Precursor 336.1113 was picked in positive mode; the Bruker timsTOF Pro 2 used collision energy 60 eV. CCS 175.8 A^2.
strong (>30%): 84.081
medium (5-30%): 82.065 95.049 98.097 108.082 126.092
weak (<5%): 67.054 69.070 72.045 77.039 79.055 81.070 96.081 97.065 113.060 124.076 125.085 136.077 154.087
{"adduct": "[M+H]+", "neutral_mass": "335.1037", "formula": "C16H18ClN3O3", "smiles": "COc1cc(Cl)ccc1-c1noc(C2CCCCN(C)C2=O)n1"}
